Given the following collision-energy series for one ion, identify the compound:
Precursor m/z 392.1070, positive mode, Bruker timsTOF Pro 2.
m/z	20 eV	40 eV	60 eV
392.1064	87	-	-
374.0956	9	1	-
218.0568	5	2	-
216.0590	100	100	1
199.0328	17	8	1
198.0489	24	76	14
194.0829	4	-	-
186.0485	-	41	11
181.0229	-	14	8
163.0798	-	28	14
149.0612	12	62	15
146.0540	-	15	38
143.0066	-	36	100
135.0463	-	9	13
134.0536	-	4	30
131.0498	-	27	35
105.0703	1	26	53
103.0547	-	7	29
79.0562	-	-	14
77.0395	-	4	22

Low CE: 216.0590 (C10H12ClFNO+) most intense. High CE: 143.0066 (C7H5ClF+) most intense.
1. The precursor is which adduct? [M+H]+
2. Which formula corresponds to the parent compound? C20H19ClFNO4
3. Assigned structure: O=C(CCc1ccc(C(=O)O)cc1)NC1CCOC1c1ccc(Cl)c(F)c1
4. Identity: 4-(2-{[2-(4-chloro-3-fluorophenyl)oxolan-3-yl]carbamoyl}ethyl)benzoic acid
